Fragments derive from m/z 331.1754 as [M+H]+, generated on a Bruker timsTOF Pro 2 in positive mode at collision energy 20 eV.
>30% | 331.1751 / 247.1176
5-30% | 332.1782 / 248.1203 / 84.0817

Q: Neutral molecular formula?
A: C15H21F3N4O
Q: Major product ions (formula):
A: 247.1176 C10H14F3N4+; 84.0817 C5H10N+
Q: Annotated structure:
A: CC(C)CC(=O)N1CCC(Nc2ccc(C(F)(F)F)nn2)CC1
